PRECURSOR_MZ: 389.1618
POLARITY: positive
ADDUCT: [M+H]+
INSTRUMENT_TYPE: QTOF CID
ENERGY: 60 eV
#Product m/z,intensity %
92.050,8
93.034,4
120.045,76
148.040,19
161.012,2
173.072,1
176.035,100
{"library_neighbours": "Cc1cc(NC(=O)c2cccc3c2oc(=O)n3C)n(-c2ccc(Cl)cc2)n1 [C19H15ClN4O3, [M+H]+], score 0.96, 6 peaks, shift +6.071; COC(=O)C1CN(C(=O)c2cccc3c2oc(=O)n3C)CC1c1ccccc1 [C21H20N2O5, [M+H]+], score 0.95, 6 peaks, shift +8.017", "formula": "C22H20N4O3", "precursor_ion": "C22H21N4O3+", "smiles": "Cn1c(=O)oc2c(C(=O)Nc3cc(CC4CC4)nn3-c3ccccc3)cccc21", "name": "N-[3-(cyclopropylmethyl)-1-phenyl-1H-pyrazol-5-yl]-3-methyl-2-oxo-2,3-dihydro-1,3-benzoxazole-7-carboxamide"}
